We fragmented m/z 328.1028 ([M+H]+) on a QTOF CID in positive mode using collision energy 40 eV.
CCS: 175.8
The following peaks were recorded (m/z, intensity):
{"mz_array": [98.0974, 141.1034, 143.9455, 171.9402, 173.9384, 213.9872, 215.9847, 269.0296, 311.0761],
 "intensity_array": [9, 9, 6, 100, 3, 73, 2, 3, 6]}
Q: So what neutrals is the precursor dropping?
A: H3N (ammonia) to 311.0761
Q: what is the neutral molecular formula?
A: C14H22BrN3O
Q: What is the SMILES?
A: CC(C)n1cc(Br)cc1C(=O)N1CCCCC1CN
